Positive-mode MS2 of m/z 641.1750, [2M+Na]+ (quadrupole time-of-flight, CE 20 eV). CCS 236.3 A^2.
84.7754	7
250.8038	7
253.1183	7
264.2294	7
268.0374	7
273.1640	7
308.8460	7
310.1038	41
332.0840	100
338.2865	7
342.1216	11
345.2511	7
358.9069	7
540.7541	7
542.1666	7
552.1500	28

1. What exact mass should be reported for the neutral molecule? 309.0936
2. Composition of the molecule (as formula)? C17H15N3OS
